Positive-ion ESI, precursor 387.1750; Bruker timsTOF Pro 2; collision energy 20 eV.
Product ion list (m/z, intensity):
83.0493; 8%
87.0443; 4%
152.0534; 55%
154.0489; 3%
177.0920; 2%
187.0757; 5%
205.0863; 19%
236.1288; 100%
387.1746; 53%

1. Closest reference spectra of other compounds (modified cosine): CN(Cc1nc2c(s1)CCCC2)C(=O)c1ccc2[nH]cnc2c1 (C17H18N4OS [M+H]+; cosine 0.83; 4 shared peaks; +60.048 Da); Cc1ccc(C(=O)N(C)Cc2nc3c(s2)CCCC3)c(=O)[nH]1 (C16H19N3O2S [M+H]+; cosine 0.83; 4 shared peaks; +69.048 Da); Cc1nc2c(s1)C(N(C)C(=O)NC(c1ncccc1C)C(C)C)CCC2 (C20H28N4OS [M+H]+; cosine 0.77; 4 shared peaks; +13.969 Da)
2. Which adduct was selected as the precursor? [M+H]+
3. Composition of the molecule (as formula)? C21H26N2O3S
4. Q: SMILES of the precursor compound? CN(Cc1nc2c(s1)CCCC2)C(=O)c1ccccc1OCC1CCCO1
